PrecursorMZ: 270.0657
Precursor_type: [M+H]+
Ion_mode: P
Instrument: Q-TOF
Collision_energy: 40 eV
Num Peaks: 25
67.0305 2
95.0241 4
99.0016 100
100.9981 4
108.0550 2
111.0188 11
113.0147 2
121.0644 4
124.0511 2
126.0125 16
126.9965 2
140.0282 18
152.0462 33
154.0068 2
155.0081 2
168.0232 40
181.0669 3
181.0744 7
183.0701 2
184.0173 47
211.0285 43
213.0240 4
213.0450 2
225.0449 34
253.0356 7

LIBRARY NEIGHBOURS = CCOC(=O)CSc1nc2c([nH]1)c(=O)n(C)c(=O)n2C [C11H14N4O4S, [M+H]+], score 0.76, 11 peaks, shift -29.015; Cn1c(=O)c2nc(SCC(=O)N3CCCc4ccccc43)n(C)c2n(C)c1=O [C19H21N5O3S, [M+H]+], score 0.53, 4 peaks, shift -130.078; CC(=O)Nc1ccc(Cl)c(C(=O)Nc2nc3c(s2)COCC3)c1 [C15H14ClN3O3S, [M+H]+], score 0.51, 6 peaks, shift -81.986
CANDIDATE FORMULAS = C9H11N5O3S (+0.6 ppm), C7H13FN3O5P (+2.7 ppm), C12H7F4N3 (+3.0 ppm), C7H16N3O4PS (-5.5 ppm), C8H15NO7S (+5.6 ppm); 30 CHNOPSFCl formulas within 10 ppm
FORMULA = C9H11N5O3S
GROUPS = amide; thioether; imidazole; pyrimidine
SMILES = c1(=O)c2[nH]c(SCC(N)=O)nc2n(C)c(=O)n1C
NAME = 2-[(1,3-dimethyl-2,6-dioxo-2,3,6,7-tetrahydro-1H-purin-8-yl)sulfanyl]acetamide
